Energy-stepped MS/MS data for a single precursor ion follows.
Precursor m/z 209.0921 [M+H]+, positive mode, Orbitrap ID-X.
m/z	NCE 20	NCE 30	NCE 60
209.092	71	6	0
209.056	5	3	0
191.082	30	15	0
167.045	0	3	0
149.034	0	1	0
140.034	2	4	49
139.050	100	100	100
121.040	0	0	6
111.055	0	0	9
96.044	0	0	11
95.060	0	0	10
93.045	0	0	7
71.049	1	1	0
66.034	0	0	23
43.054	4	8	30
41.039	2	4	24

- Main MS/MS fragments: 191.082 C10H11N2O2+; 139.050 C6H7N2O2+; 96.044 C5H6NO+; 66.034 C4H4N+; 43.054 C3H7+; 41.039 C3H5+
- MolecularFormula: C10H12N2O3
- What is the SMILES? CC(C)C(=O)Nc1cc(C(=O)O)ccn1
- Putative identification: 2-isobutyramidoisonicotinic acid
